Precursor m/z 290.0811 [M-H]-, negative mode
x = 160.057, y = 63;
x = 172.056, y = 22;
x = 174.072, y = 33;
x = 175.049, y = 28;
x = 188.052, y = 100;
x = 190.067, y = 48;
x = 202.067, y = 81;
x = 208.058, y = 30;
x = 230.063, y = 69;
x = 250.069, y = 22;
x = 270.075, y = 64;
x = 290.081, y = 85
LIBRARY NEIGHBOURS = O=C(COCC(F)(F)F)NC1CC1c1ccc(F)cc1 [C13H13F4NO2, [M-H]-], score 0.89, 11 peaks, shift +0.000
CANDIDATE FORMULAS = C13H13F4NO2 (+0.5 ppm), C10H14F5NO3 (-3.5 ppm), C8H16F3N3O3S (+6.6 ppm), C13H16F3NOS (-7.2 ppm), C7H16ClF2N5O3 (-8.9 ppm); 41 CHNOPSFCl formulas within 10 ppm
FORMULA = C13H13F4NO2
RDBE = 6
SMILES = O=C(COCC(F)(F)F)NC1CC1c1cccc(F)c1
NAME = N-[2-(3-fluorophenyl)cyclopropyl]-2-(2,2,2-trifluoroethoxy)acetamide
INSTRUMENT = Bruker timsTOF Pro 2
COLLISION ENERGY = 20 eV
CCS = 164.5
